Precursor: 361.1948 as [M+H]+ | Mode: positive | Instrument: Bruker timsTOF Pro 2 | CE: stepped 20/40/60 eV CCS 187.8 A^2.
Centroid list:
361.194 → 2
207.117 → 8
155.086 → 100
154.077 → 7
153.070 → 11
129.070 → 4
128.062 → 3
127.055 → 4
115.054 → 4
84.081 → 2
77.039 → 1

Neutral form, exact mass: 360.1871. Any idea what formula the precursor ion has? C20H29N2O2S+. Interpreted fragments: 207.117 C16H15+, 155.086 C12H11+, 154.077 C12H10+, 153.070 C12H9+, 129.070 C10H9+. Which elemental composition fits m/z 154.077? C12H10+. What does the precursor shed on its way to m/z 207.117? C4H14N2O2S. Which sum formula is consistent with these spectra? C20H28N2O2S. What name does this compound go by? N-{1-[1-(naphthalen-2-yl)ethyl]piperidin-4-yl}propane-1-sulfonamide. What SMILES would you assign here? CCCS(=O)(=O)NC1CCN(C(C)c2ccc3ccccc3c2)CC1.
